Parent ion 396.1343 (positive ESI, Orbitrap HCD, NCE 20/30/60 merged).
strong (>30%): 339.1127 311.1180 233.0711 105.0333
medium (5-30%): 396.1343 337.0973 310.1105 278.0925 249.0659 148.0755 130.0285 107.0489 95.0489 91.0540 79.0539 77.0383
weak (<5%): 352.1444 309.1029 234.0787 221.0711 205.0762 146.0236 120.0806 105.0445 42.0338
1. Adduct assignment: [M+H]+
2. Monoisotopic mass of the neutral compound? 395.1270
3. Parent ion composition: C24H18N3O3+
4. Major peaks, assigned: 339.1127 C22H15N2O2+, 311.1180 C21H15N2O+, 310.1105 C21H14N2O+, 249.0659 C15H9N2O2+, 233.0711 C15H9N2O+, 148.0755 C9H10NO+, 107.0489 C7H7O+, 105.0333 C7H5O+
5. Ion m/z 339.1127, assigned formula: C22H15N2O2+
6. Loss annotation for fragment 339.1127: C2H3NO
7. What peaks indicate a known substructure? 105.0333 = benzoyl, 91.0540 = benzyl/tropylium, 77.0383 = phenyl
8. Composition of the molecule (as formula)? C24H17N3O3
9. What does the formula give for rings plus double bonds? 18
10. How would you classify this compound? Organoheterocyclic compounds > Pyrimidodiazepines
11. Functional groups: lactam; benzene ring; pyrimidine; epoxide
12. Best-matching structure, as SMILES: CN1C(=O)c2ccccc2-n2c(nc3ccccc3c2=O)C12OC2c1ccccc1
13. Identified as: (2S,3S)-6'-methyl-3-phenylspiro[oxirane-2,7'-quinazolino[3,2-a][1,4]benzodiazepine]-5',13'-dione
